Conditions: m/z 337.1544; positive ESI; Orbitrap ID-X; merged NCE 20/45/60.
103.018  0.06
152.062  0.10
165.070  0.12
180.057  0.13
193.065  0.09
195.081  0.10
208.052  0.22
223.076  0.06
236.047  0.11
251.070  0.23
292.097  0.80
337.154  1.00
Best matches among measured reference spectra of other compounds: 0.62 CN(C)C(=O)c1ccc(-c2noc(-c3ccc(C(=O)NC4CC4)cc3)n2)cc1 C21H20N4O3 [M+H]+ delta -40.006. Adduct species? [M+H]+. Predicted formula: C20H20N2O3. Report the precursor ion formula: C20H21N2O3+. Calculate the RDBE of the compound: 12. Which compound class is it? Carbonyl compounds. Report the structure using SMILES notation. COc1ccc2occ(C(=O)c3ccc(N=C(C)N(C)C)cc3)c2c1.
